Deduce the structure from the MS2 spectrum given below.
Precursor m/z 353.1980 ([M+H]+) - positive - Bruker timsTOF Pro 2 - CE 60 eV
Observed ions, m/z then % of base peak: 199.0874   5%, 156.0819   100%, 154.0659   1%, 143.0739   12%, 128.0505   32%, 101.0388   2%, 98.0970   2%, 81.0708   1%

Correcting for [M+H]+, the parent compound comes out at 353.1980 - 1.0073 = 352.1907 Da.
40 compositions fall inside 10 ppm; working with C20H24N4O2 (+2.3 ppm; RDBE 11).
What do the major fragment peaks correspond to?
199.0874 C12H11N2O+, loss of C8H14N2O
156.0819 C11H10N+, loss of C9H15N3O2
143.0739 C10H9N+, loss of C10H16N3O2
128.0505 C9H6N+, loss of C11H19N3O2
Substructure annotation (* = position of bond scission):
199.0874 *C(=O)NCCc1ccc2ccccc2n1
156.0819 *CCc1ccc2ccccc2n1
143.0739 *Cc1ccc2ccccc2n1
128.0505 *c1ccc2ccccc2n1
Structure: O=C1CN(C(=O)NCCc2ccc3ccccc3n2)C2CCCCC2N1 (C20H24N4O2).
